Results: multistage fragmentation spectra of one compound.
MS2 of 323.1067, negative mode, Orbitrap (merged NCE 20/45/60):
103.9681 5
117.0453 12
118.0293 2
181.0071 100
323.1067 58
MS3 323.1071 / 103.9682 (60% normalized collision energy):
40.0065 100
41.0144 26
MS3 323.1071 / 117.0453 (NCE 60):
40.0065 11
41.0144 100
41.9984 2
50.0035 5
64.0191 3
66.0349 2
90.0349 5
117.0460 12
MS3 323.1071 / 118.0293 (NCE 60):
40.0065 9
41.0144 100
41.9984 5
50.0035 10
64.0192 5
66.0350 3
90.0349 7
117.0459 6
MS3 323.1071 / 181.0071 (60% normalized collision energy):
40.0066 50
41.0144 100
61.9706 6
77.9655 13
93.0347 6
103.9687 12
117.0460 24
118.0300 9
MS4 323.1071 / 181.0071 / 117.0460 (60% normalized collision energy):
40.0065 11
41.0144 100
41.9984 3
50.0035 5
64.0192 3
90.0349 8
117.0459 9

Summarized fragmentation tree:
C15H19N2O4S-, minus C8H14O2 gives C7H5N2O2S-
1. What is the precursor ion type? [M-H]-
2. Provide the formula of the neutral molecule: C15H20N2O4S
3. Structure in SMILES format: c1(S(=O)(=O)NC(CC(=O)O)CC(C)(C)C)ccccc1C#N
